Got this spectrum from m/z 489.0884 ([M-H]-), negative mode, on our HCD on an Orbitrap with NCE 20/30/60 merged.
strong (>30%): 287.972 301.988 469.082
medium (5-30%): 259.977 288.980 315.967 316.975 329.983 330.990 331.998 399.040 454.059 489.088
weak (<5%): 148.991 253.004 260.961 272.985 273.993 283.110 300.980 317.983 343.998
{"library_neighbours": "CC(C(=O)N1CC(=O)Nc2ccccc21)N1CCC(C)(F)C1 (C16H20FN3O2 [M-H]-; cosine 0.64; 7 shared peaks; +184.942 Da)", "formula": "C23H21Cl2FN4O3", "precursor_ion": "C23H20Cl2FN4O3-", "class": "Benzodiazines", "smiles": "C=CC(=O)N1CCC(Oc2cc3c(Nc4ccc(Cl)c(Cl)c4F)ncnc3cc2OC)CC1", "name": "Poziotinib"}
